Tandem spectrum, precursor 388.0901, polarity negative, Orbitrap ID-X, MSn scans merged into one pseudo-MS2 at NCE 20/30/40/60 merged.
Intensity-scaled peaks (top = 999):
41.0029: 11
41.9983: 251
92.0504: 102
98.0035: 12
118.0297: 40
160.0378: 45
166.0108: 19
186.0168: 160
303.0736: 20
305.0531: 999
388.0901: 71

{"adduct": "[M-H]-", "formula": "C19H14F3N3O3", "fragments": "186.0168 C8H3F3NO-; 160.0378 C7H5F3N-; 118.0297 C7H4NO-; 92.0504 C6H6N-; 41.9983 CNO-", "diagnostic_ions": "41.9983 = cyanate", "smiles": "Cc1cc(C(=O)Nc2cccc(C(=O)Nc3cccc(C(F)(F)F)c3)c2)on1"}
